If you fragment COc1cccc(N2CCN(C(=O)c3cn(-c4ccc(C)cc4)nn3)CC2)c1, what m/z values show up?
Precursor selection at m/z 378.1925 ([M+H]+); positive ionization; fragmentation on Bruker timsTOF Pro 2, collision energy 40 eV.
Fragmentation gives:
{117.0583, 49}, {132.0812, 41}, {136.0762, 51}, {150.0918, 40}, {158.0652, 212}, {160.0764, 1000}, {162.0919, 58}, {191.1189, 50}
